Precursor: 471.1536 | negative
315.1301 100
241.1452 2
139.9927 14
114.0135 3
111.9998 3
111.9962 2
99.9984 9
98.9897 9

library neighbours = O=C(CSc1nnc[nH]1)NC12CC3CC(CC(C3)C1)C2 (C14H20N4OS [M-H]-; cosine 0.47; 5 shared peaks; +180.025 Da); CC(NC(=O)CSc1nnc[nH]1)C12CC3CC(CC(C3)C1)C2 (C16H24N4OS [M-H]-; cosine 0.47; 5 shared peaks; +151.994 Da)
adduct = [M+HCOO]-
neutral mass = 426.1548
formula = C22H26N4OS2
precursor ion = C23H27N4O3S2-
smiles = CC(NC(=O)CSc1nncn1CCc1cccs1)c1ccc2c(c1)CCCC2
instrument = Bruker timsTOF Pro 2
collision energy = stepped 20/40/60 eV
ccs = 209.1
